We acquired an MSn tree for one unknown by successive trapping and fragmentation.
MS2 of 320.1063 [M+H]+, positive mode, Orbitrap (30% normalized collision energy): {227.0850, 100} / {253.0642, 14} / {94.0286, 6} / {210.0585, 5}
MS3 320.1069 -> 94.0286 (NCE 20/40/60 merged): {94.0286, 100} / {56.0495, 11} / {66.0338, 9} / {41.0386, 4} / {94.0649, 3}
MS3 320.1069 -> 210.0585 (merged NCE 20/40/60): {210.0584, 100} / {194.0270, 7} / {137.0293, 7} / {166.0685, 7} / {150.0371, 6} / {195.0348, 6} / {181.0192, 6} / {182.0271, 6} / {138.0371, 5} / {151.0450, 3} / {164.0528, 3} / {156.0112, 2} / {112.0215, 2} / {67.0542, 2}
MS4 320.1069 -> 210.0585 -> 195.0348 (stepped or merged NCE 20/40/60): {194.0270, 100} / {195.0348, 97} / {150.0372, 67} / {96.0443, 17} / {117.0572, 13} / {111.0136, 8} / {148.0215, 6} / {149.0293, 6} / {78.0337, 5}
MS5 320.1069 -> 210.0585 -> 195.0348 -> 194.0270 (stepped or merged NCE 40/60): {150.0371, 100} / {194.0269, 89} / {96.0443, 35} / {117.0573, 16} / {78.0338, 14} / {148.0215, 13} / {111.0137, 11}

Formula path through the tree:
C15H18N3O3S+ -(C10H14N2O2S)-> C5H4NO+
C15H18N3O3S+ -(C5H6N2O)-> C10H12NO2S+ -(CH3)-> C9H9NO2S+ -(H)-> C9H8NO2S+
formula	C15H17N3O3S
smiles	Cc1nc(C2CCN(C(=O)c3ccc[nH]3)CC2)sc1C(=O)O
